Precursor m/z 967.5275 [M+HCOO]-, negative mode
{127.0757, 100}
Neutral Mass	922.5290
Formula	C49H78O16
Precursor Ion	C50H79O18-
Class	Lipids and lipid-like molecules > Steroids and steroid derivatives
Np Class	Terpenoids; Steroids; Pregnane steroids
Groups	ester, ketone, alcohol, methoxy, steroid-type tetracycle
Smiles	COC1CC(OC2C(C)OC(OC3C(C)OC(OC4CCC5(C)C(=CCC6(O)C5CC(OC(=O)C=C(C)C(C)C)C5(C)C(O)(C(C)=O)CCC65O)C4)CC3OC)CC2OC)OC(C)C1O
Name	Qingyangshengenin B
Instrument	Orbitrap ID-X
Collision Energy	15% (normalized)
